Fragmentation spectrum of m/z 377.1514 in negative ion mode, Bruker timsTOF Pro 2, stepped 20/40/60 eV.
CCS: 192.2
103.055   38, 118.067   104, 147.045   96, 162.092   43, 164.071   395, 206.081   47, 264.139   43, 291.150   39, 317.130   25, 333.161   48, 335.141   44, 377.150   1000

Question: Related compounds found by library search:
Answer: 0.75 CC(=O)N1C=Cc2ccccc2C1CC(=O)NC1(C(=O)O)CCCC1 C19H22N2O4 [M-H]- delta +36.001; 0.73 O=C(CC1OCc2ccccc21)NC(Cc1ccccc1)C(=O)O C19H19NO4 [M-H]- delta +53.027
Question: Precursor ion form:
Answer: [M-H]-
Question: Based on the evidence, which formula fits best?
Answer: C22H22N2O4
Question: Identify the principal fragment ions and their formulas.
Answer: 333.161 C21H21N2O2-; 206.081 C11H12NO3-; 164.071 C9H10NO2-; 147.045 C9H7O2-; 118.067 C8H8N-
Question: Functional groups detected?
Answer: carboxylic acid; amide; benzene ring
Question: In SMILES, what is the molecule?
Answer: CC(=O)N1C=Cc2ccccc2C1CC(=O)NC(Cc1ccccc1)C(=O)O
Question: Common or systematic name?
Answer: 2-[2-(2-acetyl-1,2-dihydroisoquinolin-1-yl)acetamido]-3-phenylpropanoic acid
